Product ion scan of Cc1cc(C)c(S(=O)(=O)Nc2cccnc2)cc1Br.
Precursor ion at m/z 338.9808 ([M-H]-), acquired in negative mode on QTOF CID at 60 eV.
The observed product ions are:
strong (>30%): 78.9188 [Br-] 93.0461 [C5H5N2-]
medium (5-30%): 91.0295 [C5H3N2-]
